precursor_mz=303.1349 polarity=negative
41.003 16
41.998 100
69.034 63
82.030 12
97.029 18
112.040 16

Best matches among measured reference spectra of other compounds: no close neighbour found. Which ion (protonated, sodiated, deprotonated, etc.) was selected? [M-H]-. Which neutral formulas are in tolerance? C16H20N2O4 (-0.4 ppm), C11H21ClN6O2 (+2.4 ppm), C13H21FN2O5 (-4.2 ppm); 16 CHNOPSFCl formulas within 5 ppm. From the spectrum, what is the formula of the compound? C16H20N2O4. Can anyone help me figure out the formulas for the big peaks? 97.029 C5H5O2-; 82.030 C4H4NO-; 69.034 C4H5O-; 41.998 CNO-; 41.003 C2HO-. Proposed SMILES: Cc1noc(C)c1CC(=O)NCC1(O)CCCc2occc21. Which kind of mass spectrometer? Orbitrap ID-X. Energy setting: 60% (normalized).
